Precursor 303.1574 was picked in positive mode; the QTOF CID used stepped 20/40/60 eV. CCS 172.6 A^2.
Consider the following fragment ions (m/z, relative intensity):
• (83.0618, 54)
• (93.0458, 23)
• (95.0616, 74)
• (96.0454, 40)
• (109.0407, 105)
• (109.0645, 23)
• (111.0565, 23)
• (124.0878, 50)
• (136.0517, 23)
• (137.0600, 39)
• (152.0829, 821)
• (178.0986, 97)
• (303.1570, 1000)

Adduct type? [M+H]+. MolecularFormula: C14H18N6O2. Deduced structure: COc1ccnc(N2CCN(c3nccc(OC)n3)CC2)n1.
